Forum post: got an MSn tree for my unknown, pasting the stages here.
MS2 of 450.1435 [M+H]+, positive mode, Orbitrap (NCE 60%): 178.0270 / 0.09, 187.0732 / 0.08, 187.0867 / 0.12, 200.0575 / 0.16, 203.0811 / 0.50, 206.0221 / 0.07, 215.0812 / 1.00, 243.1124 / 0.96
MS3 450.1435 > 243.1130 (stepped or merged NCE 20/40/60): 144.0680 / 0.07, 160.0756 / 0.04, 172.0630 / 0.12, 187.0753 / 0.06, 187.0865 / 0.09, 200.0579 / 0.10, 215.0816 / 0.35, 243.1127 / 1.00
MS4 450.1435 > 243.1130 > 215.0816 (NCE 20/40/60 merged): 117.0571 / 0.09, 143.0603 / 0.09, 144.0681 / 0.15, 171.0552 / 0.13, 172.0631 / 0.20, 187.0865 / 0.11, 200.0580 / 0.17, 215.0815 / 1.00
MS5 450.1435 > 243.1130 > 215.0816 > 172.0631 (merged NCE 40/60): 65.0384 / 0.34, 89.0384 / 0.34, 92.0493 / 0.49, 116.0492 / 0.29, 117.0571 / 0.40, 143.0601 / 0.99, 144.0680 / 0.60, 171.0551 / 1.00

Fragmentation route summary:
C22H20F4N3O3+ -(C8H5F4NO)-> C14H15N2O2+ -(C2H4)-> C12H11N2O2+ -(C2H3O)-> C10H8N2O+
formula: C22H19F4N3O3
smiles: COc1ccc(-c2ccc(=O)n(CCCC(=O)Nc3ccc(F)c(C(F)(F)F)c3)n2)cc1
